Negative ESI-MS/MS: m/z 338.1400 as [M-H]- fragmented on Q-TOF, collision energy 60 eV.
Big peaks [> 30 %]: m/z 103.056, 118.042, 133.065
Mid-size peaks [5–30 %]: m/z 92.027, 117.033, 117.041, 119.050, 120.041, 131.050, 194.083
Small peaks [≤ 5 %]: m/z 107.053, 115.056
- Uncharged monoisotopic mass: 339.1471
- Empirical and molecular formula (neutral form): C20H21NO4
- Putative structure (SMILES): COc1cccc(C(CC(=O)O)NC(=O)C2CCc3ccccc32)c1
- Name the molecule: 3-[(2,3-dihydro-1H-inden-1-yl)formamido]-3-(3-methoxyphenyl)propanoic acid
